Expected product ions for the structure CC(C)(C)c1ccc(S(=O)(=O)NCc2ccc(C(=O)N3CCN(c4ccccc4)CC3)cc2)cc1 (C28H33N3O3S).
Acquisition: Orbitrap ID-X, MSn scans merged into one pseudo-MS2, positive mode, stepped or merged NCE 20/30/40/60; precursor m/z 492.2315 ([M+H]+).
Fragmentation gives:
[51.023,52]; [53.039,3]; [77.038,56]; [95.049,29]; [104.049,78]; [105.033,2]; [105.045,11]; [132.044,100]; [161.107,2]; [166.045,2]; [181.068,4]; [330.116,54]; [492.231,41]
